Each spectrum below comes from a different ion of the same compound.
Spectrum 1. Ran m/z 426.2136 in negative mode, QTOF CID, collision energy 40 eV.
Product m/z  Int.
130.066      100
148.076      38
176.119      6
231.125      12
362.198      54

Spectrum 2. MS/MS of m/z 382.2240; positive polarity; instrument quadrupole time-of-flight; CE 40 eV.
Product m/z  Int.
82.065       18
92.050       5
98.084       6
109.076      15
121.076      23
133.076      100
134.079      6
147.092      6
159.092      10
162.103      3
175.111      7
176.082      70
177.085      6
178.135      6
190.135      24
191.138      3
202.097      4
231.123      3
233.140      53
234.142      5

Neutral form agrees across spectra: 381.2154 from 426.2136 as [M+HCOO]-, 381.2167 from 382.2240 as [M+H]+.
{"formula": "C21H27N5O2", "fragments": "from the [M+HCOO]- precursor, 362.198 C21H24N5O-, 231.125 C12H15N4O-, 176.119 C10H14N3-, 148.076 C9H10NO-, 130.066 C9H8N-", "smiles": "CN1CCN(c2ncccc2CNC(=O)NC2c3ccccc3CC2O)CC1"}
